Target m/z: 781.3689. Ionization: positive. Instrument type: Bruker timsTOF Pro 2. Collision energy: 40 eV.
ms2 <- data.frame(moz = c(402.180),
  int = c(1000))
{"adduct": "[2M+Na]+", "neutral_mass": "379.1896", "formula": "C22H25N3O3"}
